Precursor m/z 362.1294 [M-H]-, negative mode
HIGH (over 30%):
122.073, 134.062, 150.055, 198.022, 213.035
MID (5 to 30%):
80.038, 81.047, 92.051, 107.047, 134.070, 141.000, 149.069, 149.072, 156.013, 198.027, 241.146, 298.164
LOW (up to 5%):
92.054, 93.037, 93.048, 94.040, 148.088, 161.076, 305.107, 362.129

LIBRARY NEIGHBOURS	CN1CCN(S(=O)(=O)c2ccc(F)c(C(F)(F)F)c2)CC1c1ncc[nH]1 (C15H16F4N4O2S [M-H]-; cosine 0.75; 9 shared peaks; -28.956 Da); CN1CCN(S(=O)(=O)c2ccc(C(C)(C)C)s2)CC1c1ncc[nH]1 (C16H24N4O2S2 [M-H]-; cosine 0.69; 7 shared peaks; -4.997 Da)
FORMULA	C16H21N5O3S
FRAGMENTS	198.022 C8H8NO3S-, 156.013 C6H6NO2S-, 134.062 C8H8NO-, 122.073 C6H8N3-, 92.051 C6H6N-
NAME	4-{[3-(1H-imidazol-2-yl)-4-methylpiperazin-1-yl]sulfonyl}-N-methylbenzamide
SMILES	CNC(=O)c1ccc(S(=O)(=O)N2CCN(C)C(c3ncc[nH]3)C2)cc1
INSTRUMENT	Bruker timsTOF Pro 2
COLLISION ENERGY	40 eV
CCS	174.8
